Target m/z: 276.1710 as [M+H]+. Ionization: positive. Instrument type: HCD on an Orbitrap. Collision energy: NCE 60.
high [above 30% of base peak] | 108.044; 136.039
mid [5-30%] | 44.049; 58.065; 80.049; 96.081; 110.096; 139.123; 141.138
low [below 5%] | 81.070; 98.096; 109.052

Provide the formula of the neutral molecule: C15H21N3O2
Write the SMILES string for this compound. CN1CC2CN(C(=O)Cc3cncc(O)c3)CC2(C)C1
